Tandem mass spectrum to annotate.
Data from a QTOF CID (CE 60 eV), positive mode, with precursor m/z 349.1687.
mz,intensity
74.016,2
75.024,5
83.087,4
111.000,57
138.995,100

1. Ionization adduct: [M+H]+
2. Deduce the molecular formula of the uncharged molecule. C19H25ClN2O2
3. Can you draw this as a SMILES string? O=C(NC1CCN(C(=O)c2ccccc2Cl)CC1)C1CCCCC1
